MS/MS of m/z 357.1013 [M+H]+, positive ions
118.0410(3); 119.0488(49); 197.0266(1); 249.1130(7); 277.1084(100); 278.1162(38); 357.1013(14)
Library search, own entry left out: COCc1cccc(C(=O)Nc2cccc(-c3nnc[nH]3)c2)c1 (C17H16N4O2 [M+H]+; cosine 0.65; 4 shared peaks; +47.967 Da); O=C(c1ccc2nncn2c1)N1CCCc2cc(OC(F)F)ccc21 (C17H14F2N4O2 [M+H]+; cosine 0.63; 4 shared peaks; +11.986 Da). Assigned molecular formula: C17H16N4O3S. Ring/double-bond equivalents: 12. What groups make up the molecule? amide; sulfone; benzene ring. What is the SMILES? CS(=O)(=O)Cc1ccc(C(=O)Nc2cccc(-c3ncn[nH]3)c2)cc1. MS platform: Orbitrap ID-X. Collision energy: 30% (normalized).
